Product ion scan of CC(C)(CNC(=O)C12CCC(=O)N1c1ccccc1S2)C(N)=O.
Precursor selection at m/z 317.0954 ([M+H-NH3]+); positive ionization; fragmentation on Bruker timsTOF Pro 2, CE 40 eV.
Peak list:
Ion m/z: 100.0758 148.0225 150.0175 162.0378 164.0340 190.0326 192.0286
INTENSITY: 41 284 26 388 27 999 61
CCS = 168.7
